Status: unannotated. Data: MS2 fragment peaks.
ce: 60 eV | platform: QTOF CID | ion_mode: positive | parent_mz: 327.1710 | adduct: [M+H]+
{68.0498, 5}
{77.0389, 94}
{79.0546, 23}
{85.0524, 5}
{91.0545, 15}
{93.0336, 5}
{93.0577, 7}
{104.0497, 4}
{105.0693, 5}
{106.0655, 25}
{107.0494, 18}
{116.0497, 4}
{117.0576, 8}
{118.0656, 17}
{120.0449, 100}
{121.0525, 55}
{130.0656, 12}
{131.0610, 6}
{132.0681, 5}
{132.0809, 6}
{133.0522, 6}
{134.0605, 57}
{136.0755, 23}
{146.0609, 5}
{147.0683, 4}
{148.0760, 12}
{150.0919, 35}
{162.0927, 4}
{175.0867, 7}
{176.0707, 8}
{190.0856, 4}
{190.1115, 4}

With [M+H]+ as the ion type, we get M = 327.1710 - 1.0073 = 326.1637.
Within 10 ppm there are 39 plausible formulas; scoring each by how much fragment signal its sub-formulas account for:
C12H22N8OS 0.0 ppm, 100%
C16H23FN2O4 -1.4 ppm, 100%
C19H22N2O3 +2.1 ppm, 100%
Tie-break: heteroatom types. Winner C19H22N2O3 (+2.1 ppm, RDBE 10); runner-up C12H22N8OS needs more element kinds.
Diagnostic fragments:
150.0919 C9H12NO+, loss of C10H11NO2
136.0755 C8H10NO+, loss of C11H13NO2
134.0605 C8H8NO+, loss of C11H15NO2
121.0525 C7H7NO+, loss of C12H16NO2
120.0449 C7H6NO+, loss of C12H17NO2
107.0494 C7H7O+, loss of C12H16N2O2
106.0655 C7H8N+, loss of C12H15NO3
79.0546 C6H7+, loss of C13H16N2O3
77.0389 C6H5+, loss of C13H18N2O3; phenyl
Fragment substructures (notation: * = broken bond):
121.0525 *N(*)c1ccccc1OC
120.0449 *N(*)c1ccccc1OC
79.0546 *c1ccccc1
77.0389 *c1ccccc1
Verdict: COc1ccccc1N1CCN(C(=O)COc2ccccc2)CC1 (formula C19H22N2O3).
